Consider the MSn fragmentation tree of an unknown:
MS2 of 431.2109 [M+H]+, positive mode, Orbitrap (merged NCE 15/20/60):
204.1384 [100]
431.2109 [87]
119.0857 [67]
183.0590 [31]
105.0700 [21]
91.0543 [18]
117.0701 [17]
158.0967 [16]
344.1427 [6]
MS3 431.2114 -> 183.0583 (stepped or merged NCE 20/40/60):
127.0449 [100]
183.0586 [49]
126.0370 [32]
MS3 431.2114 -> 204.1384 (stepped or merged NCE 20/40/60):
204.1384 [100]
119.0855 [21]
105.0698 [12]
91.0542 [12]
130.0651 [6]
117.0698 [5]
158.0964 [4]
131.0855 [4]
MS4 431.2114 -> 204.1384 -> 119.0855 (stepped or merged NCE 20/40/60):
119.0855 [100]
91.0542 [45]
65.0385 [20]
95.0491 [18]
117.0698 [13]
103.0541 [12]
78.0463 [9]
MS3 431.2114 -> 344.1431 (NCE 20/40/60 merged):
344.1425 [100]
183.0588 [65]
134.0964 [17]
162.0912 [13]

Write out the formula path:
C22H31N4O3S+ -(C14H20N2O2)-> C8H11N2OS+
C22H31N4O3S+ -(C9H13N3O2S)-> C13H18NO+ -(C4H7NO)-> C9H11+
C22H31N4O3S+ -(C4H9NO)-> C18H22N3O2S+
So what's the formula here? C22H30N4O3S. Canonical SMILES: C1COCCN1CC(NC(=O)C(=O)NCCc1sc(C)nc1C)c1ccc(C)cc1.
